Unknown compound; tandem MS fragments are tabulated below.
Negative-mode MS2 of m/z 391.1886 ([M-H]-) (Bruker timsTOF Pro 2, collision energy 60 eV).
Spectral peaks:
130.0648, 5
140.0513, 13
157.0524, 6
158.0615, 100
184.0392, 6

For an [M-H]- ion, the uncharged species has mass 391.1886 + 1.0073 = 392.1959 Da.
86 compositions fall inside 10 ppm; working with C21H24N6O2 (-0.5 ppm; RDBE 13).
Given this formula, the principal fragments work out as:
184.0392 C11H6NO2-, loss of C10H17N5
158.0615 C10H8NO-, loss of C11H15N5O
140.0513 C10H6N-, loss of C11H17N5O2
130.0648 C9H8N-, loss of C12H15N5O2
Fragment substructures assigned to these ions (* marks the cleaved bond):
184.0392 *C(=O)c1c(O)nc2ccccc2c1C
158.0615 *c1c(O)nc2ccccc2c1C
140.0513 *c1nc2ccccc2c(C)c1*
The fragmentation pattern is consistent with Cc1c(C(=O)NCCN2CCN(c3ncccn3)CC2)c(O)nc2ccccc12, formula C21H24N6O2.
